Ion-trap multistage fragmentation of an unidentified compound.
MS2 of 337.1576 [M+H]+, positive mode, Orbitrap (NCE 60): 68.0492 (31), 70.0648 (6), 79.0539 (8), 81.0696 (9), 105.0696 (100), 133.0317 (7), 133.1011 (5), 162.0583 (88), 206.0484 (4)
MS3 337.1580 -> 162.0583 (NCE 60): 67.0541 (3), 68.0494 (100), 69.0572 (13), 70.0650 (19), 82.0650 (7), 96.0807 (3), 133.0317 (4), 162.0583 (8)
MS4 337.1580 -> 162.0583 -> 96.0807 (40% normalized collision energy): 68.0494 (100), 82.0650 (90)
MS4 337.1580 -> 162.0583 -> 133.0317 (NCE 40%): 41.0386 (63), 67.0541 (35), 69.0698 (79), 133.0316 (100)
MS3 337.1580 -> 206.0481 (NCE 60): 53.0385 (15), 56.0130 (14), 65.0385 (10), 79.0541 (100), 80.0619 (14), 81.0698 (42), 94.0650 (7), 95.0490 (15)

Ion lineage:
C17H25N2O3S+ -(C11H13NO)-> C6H12NO2S+ -(H2O2S)-> C6H10N+
C17H25N2O3S+ -(C11H13NO)-> C6H12NO2S+ -(CH3N)-> C5H9O2S+
FORMULA	C17H24N2O3S
SMILES	N1(C(=O)NCc2ccccc2C(C)C)CC2CCS(=O)(=O)C2C1
